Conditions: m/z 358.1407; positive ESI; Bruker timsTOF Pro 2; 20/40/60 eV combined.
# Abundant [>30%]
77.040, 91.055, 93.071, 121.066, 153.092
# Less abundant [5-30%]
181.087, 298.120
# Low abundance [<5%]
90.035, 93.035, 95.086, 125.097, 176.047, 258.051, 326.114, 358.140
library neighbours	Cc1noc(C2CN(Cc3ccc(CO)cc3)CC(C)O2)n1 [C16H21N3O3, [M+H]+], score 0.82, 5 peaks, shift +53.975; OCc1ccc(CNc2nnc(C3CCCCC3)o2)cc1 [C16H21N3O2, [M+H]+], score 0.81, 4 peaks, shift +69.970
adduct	[M+H]+
neutral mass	357.1325
formula	C18H19N3O5
diagnostic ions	77.040 = phenyl
smiles	c1cc(NC(=O)C2(C(=O)OC)CC3(CCC3)C2)cc(-c2noc(=O)[nH]2)c1
